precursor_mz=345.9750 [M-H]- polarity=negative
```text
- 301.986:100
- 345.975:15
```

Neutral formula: C12H14BrNO4S
What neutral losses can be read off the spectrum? CO2 (carbon dioxide) to 301.986
Output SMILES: O=S(=O)(NC1CCCC1)c1ccc(C(=O)O)cc1Br
MS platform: Bruker timsTOF Pro 2
Collision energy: 20 eV
CCS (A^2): 170.6
